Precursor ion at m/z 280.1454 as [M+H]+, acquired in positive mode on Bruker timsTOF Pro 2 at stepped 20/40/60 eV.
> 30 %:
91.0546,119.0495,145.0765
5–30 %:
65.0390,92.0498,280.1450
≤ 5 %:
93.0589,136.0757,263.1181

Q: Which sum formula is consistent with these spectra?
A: C17H17N3O
Q: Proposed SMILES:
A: CC(NC(=O)c1ccc(C)cc1)c1nc2ccccc2[nH]1
